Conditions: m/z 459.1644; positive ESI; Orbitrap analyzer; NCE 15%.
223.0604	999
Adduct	[M+H]+
Neutral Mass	458.1577
Formula	C24H26O9
Rdbe	12
Smiles	COC(=O)c1cc(OC)cc(OC)c1C(=O)c1c(OC)cc2c(c1O)C1CCCC(C)(O2)O1
